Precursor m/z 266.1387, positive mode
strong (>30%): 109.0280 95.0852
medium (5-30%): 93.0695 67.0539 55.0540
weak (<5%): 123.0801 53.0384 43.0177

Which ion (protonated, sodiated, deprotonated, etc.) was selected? [M+H]+. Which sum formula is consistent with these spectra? C14H19NO4. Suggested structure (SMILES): Cc1occc1C(=O)NC1CCCCCC1C(=O)O. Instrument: Orbitrap ID-X. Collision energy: NCE 60%.
